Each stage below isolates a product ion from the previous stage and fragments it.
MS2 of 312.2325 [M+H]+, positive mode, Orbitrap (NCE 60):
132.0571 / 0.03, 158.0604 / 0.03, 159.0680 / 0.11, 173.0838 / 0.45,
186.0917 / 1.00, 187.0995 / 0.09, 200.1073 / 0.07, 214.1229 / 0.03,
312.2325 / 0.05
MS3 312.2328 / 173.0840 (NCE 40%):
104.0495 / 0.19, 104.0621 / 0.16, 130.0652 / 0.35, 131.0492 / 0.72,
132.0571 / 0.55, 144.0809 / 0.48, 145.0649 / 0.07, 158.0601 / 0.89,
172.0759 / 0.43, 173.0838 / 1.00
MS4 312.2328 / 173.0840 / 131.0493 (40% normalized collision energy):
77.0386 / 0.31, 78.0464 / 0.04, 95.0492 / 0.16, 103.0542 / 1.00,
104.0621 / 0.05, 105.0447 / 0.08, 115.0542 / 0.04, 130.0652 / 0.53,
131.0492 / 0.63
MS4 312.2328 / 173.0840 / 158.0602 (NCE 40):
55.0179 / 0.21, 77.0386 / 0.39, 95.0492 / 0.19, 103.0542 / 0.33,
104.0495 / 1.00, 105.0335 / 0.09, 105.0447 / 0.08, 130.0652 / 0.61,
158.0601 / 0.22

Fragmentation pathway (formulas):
C21H30NO+, minus C10H19 gives C11H11NO+, minus C2H4N gives C9H7O+
C21H30NO+, minus C10H19 gives C11H11NO+, minus CH3 gives C10H8NO+
Q: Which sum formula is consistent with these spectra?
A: C21H29NO
Q: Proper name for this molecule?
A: (Z)-1-Methyl-2-(undec-6-enyl)quinolin-4(1H)-one
Q: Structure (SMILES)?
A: CCCCC=CCCCCCc1cc(=O)c2ccccc2n1C
